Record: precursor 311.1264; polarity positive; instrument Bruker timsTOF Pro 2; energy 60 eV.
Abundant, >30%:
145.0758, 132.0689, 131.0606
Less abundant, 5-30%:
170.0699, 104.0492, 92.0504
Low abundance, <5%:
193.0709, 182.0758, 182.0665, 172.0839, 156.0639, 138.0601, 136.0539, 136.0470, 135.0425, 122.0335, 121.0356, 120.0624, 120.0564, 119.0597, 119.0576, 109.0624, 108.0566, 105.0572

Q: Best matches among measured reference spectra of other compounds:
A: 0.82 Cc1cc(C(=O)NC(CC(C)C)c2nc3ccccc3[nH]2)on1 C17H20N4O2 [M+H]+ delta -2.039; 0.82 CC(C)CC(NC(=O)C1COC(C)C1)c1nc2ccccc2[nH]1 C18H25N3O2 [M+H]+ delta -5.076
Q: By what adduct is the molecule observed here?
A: [M+H]+
Q: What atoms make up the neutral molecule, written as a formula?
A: C15H14N6O2
Q: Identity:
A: 8-[2-(1H-1,3-benzodiazol-2-yl)ethyl]-3-methyl-2,3,6,7-tetrahydro-1H-purine-2,6-dione
Q: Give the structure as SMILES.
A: Cn1c(=O)[nH]c(=O)c2[nH]c(CCc3nc4ccccc4[nH]3)nc21
